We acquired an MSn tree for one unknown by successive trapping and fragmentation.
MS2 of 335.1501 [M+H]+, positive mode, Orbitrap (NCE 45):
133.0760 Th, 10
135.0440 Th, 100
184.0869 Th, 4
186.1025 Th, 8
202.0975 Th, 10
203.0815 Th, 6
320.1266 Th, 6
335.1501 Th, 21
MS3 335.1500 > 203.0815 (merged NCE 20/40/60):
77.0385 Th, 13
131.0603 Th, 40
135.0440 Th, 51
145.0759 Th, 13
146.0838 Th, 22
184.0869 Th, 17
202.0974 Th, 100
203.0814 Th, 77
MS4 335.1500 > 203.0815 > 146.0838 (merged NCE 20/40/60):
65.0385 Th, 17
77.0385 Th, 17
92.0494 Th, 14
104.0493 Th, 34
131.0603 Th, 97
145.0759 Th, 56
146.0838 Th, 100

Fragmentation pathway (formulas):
C19H19N4O2+ -(C8H8N2)-> C11H11N2O2+ -(C2HO2)-> C9H10N2+
Q: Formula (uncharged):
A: C19H18N4O2
Q: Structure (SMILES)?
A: COc1ccc(-c2nc(CCn3c(C)nc4ccccc43)no2)cc1
